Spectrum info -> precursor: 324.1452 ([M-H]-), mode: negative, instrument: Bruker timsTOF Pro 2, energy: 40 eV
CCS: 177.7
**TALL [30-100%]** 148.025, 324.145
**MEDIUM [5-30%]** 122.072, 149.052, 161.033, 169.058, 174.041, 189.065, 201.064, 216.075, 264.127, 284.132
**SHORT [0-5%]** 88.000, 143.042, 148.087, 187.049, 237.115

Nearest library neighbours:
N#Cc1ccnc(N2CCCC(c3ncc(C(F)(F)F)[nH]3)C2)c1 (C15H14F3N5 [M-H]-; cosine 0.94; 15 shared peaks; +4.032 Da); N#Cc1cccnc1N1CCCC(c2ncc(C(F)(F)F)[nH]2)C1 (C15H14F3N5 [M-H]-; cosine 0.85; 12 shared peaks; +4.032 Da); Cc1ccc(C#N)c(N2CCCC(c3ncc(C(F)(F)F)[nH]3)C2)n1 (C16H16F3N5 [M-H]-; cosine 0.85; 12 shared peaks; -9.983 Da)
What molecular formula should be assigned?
C15H18F3N5
Elemental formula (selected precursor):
C15H17F3N5-
MS2 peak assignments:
284.132 C15H15FN5-; 264.127 C15H14N5-; 189.065 C8H8F3N2-; 148.025 C5H3F3N2-; 122.072 C6H8N3-
What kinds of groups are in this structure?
piperidine; imidazole; trifluoromethyl
Write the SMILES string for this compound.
Cc1cnc(C)c(N2CCCC(c3ncc(C(F)(F)F)[nH]3)C2)n1
